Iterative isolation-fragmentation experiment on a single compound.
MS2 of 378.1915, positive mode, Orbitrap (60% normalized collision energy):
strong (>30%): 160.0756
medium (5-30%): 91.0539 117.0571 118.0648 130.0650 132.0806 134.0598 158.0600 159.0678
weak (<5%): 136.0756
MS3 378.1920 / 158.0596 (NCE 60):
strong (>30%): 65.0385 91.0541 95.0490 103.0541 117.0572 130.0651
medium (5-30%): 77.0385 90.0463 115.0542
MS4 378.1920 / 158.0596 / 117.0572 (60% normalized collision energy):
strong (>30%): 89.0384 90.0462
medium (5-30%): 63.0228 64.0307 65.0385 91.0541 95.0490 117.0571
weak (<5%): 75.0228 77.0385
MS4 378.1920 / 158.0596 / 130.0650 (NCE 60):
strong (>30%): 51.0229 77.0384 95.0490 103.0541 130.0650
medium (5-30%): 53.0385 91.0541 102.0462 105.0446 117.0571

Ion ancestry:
C21H24N5O2+, minus C11H16N4O gives C10H8NO+, minus C2HO gives C8H7N+
C21H24N5O2+, minus C11H16N4O gives C10H8NO+, minus CO gives C9H8N+
Precursor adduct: [M+H]+
So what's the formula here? C21H23N5O2
What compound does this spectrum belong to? 1-(3-methoxyphenyl)-4-[1-(4-methylphenyl)-1H-1,2,3-triazole-4-carbonyl]piperazine
Structural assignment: COc1cccc(N2CCN(C(=O)c3cn(-c4ccc(C)cc4)nn3)CC2)c1
